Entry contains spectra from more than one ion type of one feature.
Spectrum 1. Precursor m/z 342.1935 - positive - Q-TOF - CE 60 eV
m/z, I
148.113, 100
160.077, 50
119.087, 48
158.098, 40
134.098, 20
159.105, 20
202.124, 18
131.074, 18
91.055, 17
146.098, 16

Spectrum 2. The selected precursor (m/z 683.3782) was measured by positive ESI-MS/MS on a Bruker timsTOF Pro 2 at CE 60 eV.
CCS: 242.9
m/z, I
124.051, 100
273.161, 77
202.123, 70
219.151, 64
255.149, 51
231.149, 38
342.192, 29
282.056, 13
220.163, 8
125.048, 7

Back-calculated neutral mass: 341.1862 from 342.1935 as [M+H]+, 341.1855 from 683.3782 as [2M+H]+.
Question: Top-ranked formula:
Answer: C18H23N5O2
Question: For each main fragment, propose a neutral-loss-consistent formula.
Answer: from the [2M+H]+ precursor, 273.161 C16H21N2O2+; 255.149 C16H19N2O+; 219.151 C13H19N2O+; 202.123 C13H16NO+; 124.051 C5H6N3O+
Question: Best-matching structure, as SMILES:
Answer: Cc1cc(C)c(N2CCC(NC(=O)CCn3cncn3)C2=O)c(C)c1
